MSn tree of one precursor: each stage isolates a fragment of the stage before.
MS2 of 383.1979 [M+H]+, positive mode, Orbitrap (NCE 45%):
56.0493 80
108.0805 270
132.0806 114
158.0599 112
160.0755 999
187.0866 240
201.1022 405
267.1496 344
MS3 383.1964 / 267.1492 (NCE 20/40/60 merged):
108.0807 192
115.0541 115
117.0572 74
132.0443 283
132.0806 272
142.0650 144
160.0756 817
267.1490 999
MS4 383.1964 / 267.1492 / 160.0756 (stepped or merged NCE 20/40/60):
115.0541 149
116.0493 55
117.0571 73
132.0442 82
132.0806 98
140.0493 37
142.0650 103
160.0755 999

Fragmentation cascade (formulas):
C22H27N2O4+, minus C5H8O3 gives C17H19N2O+, minus C7H9N gives C10H10NO+
Q: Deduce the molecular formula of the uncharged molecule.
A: C22H26N2O4
Q: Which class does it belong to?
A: Indolizidines
Q: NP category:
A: Alkaloids > Tryptophan alkaloids
Q: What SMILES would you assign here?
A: C=CC1CN2CCC3(C(=O)Nc4ccccc43)C2CC1C(=COC)C(=O)OC
